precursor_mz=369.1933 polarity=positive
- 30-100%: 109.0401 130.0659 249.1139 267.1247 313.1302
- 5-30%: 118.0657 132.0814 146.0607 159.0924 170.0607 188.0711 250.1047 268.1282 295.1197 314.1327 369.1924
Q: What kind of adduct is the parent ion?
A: [M+H]+
Q: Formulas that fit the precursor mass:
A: C14H30Cl2N6O (+0.6 ppm), C17H31ClF2N2S (-1.2 ppm), C20H24N4O3 (+3.2 ppm), C20H27ClF2N2 (+8.0 ppm), C10H25ClF4N8 (+9.1 ppm); 57 CHNOPSFCl formulas within 10 ppm
Q: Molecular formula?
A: C20H24N4O3
Q: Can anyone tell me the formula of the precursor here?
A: C20H25N4O3+
Q: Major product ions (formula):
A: 313.1302 C16H17N4O3+; 267.1247 C15H15N4O+; 109.0401 C5H5N2O+
Q: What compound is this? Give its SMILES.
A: Cc1cc(C(=O)NC(Cc2c[nH]c3ccccc23)C(=O)O)nn1C(C)(C)C
Q: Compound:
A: 2-[(1-tert-butyl-5-methyl-1H-pyrazol-3-yl)formamido]-3-(1H-indol-3-yl)propanoic acid
Q: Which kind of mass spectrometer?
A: Bruker timsTOF Pro 2
Q: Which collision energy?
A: 20/40/60 eV combined
Q: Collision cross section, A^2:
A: 188.1
